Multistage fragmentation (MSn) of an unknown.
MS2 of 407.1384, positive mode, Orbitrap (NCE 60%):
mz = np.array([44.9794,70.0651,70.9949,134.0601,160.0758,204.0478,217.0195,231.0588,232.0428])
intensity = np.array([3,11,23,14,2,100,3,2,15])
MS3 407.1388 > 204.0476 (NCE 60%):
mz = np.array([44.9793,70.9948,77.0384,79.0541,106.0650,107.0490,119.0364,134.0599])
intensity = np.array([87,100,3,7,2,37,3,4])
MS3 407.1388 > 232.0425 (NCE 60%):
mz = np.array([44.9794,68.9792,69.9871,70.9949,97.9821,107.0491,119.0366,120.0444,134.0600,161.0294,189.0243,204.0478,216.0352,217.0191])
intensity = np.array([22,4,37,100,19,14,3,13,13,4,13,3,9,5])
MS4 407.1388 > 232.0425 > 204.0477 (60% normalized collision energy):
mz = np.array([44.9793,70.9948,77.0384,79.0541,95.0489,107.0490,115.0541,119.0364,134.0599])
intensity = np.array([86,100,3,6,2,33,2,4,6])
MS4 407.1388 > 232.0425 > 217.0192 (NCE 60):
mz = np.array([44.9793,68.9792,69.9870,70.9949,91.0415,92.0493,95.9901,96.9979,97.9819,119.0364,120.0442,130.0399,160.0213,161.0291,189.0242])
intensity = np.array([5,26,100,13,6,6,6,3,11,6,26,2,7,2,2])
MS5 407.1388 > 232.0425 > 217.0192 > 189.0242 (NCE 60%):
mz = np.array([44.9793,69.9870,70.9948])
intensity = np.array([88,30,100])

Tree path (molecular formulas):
C18H23N4O5S+ -(C7H13N3O4)-> C11H10NOS+
C18H23N4O5S+ -(C6H13N3O3)-> C12H10NO2S+ -(CO)-> C11H10NOS+
C18H23N4O5S+ -(C6H13N3O3)-> C12H10NO2S+ -(CH3)-> C11H7NO2S+ -(CO)-> C10H7NOS+
Precursor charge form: [M+H]+. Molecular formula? C18H22N4O5S. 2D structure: COc1ccccc1-c1nc(CC(=O)NC(CCCNC(N)=O)C(=O)O)cs1.
